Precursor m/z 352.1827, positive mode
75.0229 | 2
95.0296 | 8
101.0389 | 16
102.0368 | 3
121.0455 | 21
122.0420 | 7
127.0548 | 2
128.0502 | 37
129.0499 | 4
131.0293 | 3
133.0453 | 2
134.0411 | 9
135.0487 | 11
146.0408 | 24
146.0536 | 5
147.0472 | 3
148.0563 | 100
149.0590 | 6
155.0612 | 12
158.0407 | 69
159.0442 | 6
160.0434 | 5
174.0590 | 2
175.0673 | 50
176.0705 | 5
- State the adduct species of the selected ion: [M+H]+
- Which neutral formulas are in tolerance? C13H24ClF2N7 (+1.3 ppm), C21H22FN3O (+2.1 ppm), C14H19F2N9 (+6.5 ppm), C16H31ClNO3P (+6.9 ppm), C12H26ClN7O3 (-8.9 ppm); 41 CHNOPSFCl formulas within 10 ppm
- From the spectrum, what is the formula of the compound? C21H22FN3O
- PRECURSOR_FORMULA: C21H23FN3O+
- Detected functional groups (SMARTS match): secondary amine, benzene ring, pyrazole, aryl fluoride
- Identify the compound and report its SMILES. Fc1ccccc1-c1n[nH]cc1CNCC1CCOC1c1ccccc1
- Name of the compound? {[3-(2-fluorophenyl)-1H-pyrazol-4-yl]methyl}({[(2R,3S)-2-phenyloxolan-3-yl]methyl})amine
- Which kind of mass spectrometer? Bruker timsTOF Pro 2
- Collision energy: 60 eV
- Collision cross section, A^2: 182.6
